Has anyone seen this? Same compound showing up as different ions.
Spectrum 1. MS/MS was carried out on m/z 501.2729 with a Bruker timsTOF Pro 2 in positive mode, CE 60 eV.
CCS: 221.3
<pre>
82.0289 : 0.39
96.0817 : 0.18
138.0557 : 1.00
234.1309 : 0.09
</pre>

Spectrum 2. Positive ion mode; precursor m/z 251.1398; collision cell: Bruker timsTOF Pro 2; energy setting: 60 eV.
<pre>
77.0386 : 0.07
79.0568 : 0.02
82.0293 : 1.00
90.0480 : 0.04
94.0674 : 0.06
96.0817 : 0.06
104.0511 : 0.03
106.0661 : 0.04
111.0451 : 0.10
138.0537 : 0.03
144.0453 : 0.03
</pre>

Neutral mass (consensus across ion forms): 250.1328 from 501.2729 as [2M+H]+; 250.1325 from 251.1398 as [M+H]+
formula	C13H18N2O3
fragments	from the [2M+H]+ precursor, 138.0557 C7H8NO2+; 96.0817 C6H10N+; 82.0289 C4H4NO+
smiles	CCc1onc(C)c1C(=O)N1CC(O)C2(CC2)C1
